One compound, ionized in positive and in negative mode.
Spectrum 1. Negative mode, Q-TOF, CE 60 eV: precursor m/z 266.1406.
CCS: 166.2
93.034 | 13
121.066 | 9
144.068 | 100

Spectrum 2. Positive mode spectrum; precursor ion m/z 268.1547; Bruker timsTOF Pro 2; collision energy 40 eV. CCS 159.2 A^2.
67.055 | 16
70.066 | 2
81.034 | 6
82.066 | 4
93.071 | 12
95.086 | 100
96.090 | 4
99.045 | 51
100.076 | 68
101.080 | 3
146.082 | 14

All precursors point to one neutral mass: 267.1479 from 266.1406 as [M-H]-; 267.1474 from 268.1547 as [M+H]+.
1. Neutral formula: C14H21NO4
2. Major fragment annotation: from the [M+H]+ precursor, 146.082 C6H12NO3+; 100.076 C5H10NO+; 99.045 C5H7O2+; 95.086 C7H11+; 67.055 C5H7+
3. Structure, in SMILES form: C1(NC(=O)CC2=CCCCC2)(C(=O)O)CCOCC1
